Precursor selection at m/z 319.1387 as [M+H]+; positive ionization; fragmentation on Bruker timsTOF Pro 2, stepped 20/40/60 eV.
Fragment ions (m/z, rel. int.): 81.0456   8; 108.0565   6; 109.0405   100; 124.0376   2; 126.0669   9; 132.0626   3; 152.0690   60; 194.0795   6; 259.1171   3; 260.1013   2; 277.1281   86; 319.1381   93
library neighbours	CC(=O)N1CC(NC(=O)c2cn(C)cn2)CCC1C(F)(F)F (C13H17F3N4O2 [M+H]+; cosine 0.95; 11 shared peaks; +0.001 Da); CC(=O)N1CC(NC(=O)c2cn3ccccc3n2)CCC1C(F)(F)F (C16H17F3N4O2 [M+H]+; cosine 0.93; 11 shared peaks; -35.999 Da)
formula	C13H17F3N4O2
precursor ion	C13H18F3N4O2+
smiles	CC(=O)N1CC(NC(=O)c2c[nH]c(C)n2)CCC1C(F)(F)F
